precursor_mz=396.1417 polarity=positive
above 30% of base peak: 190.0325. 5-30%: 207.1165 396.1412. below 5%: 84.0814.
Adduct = [M+H]+
Candidate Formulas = C18H25N3O3S2 (+1.7 ppm), C13H27ClFNO9 (-3.6 ppm), C16H22N5O5P (-3.6 ppm), C16H24F3N3OS2 (+7.9 ppm), C19H15F2N7O (+9.6 ppm); 133 CHNOPSFCl formulas within 10 ppm
Formula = C18H25N3O3S2
Rdbe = 8
Smiles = CCN(C1CCN(C(=O)c2c[nH]cc2-c2ccc(C)s2)CC1)S(C)(=O)=O
Instrument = Bruker timsTOF Pro 2
Collision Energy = 20 eV
Ccs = 193.4
